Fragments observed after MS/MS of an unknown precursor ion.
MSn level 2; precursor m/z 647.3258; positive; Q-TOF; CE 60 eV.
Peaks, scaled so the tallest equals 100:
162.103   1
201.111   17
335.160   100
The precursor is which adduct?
[2M+Na]+
Based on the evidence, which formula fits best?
C16H20N6O
Give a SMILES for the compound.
O=C(NCC1CCCN1c1cccnn1)c1cc(C2CC2)[nH]n1
